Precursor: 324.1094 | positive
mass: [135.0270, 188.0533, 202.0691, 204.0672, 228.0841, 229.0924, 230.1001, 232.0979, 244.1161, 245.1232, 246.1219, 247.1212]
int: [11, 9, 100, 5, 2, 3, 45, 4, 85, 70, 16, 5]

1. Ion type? [M+H]+
2. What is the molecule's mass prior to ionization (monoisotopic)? 323.1014
3. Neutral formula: C16H21NO2S2
4. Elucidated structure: CC(C)c1ccc(-c2csc(C(C)(C)S(C)(=O)=O)n2)cc1
5. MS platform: Bruker timsTOF Pro 2
6. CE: 40 eV
7. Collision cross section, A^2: 178.3
